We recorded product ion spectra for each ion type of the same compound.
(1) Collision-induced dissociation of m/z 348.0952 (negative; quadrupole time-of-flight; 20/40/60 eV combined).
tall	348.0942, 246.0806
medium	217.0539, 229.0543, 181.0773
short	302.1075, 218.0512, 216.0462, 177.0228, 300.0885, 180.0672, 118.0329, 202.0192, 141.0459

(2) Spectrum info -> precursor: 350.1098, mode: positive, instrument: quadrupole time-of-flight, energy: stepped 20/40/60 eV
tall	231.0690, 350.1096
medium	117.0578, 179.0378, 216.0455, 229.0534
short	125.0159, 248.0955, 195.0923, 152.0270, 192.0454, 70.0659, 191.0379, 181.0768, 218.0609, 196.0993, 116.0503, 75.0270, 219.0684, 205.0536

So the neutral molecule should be 349.1025 from 348.0952 as [M-H]-; 349.1025 from 350.1098 as [M+H]+.
Q: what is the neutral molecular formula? C17H20ClN3OS. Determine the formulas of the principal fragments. from the [M+H]+ precursor, 248.0955 C13H15ClN3+; 231.0690 C13H12ClN2+; 229.0534 C13H10ClN2+; 179.0378 C9H8ClN2+; 125.0159 C7H6Cl+. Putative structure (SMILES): CSC(C)C(=O)N1CCCC1c1nc(-c2ccccc2Cl)c[nH]1.
